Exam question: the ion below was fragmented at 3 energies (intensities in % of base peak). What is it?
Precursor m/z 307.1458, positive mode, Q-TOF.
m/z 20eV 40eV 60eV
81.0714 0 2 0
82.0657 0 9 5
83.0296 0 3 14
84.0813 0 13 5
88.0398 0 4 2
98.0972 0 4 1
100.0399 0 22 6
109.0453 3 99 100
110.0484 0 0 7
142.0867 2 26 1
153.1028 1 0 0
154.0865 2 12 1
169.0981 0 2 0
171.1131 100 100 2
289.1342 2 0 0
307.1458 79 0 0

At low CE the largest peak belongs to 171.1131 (C8H15N2O2+); by high CE, 109.0453 (C7H6F+) is largest.
Question: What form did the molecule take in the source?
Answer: [M+H]+
Question: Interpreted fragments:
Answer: 171.1131 C8H15N2O2+; 154.0865 C8H12NO2+; 142.0867 C7H12NO2+; 109.0453 C7H6F+; 100.0399 C4H6NO2+; 84.0813 C5H10N+
Question: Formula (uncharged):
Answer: C16H19FN2O3
Question: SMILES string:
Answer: O=C(Cc1ccccc1F)N1CCC(CN2CCOC2=O)C1
